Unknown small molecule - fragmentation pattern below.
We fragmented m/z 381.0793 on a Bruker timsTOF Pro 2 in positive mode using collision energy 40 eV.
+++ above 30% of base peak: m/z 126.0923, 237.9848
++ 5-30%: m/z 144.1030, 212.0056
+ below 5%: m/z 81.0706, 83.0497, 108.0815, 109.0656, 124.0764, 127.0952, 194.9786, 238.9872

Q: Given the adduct [M+H]+, what is the neutral mass? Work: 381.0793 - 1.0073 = 380.0720 Da.
Even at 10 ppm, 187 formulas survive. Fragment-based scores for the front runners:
C12H18FN4O5PS +0.2 ppm, 97%
C10H20F3N4O2PS2 +0.7 ppm, 97%
C14H16N6O3S2 -1.3 ppm, 97%
C11H14F2N6O5S +1.5 ppm, 97%
C16H17ClN4O3S +2.7 ppm, 95%
The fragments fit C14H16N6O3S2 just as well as C16H17ClN4O3S, but the true formula is C16H17ClN4O3S (+2.7 ppm, RDBE 10).
Annotated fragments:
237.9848 C9H5ClN3OS+, loss of C7H13NO2
212.0056 C8H7ClN3S+, loss of C8H11NO3
144.1030 C7H14NO2+, loss of C9H4ClN3OS
126.0923 C7H12NO+, loss of C9H6ClN3O2S
83.0497 C5H7O+, loss of C11H11ClN4O2S
Annotated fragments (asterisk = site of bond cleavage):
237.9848 *C(=O)Nc1nnc(-c2cccc(Cl)c2)s1
212.0056 *Nc1nnc(-c2cccc(Cl)c2)s1
144.1030 *N1CCCC(CC(=O)O)C1
With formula C16H17ClN4O3S, the structure that explains the spectrum is O=C(O)CC1CCCN(C(=O)Nc2nnc(-c3cccc(Cl)c3)s2)C1.
